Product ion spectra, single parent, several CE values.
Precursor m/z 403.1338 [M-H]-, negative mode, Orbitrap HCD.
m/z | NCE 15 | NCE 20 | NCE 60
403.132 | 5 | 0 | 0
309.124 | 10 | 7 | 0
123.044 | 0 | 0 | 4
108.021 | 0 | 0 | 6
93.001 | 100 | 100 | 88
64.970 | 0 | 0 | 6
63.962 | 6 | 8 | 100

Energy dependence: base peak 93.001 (C2H5O2S-) at low CE -> 63.962 (O2S-) at high CE.
{"fragments": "309.124 C18H17N2O3-, 93.001 C2H5O2S-, 63.962 O2S-", "formula": "C20H24N2O5S", "smiles": "C1Cc2cc(NC(=O)COc3ccccc3OC)ccc2N(S(=O)(=O)CC)C1"}
